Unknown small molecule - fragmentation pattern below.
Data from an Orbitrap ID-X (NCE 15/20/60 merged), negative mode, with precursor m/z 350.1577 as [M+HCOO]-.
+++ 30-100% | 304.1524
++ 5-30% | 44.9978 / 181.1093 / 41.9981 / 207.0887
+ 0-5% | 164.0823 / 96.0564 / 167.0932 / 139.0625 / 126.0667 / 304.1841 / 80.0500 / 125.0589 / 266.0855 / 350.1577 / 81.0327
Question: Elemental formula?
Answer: C13H19N7O2
Question: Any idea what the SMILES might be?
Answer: COCc1nc2n(n1)CC(NC(=O)Nc1cnn(C)c1)CC2
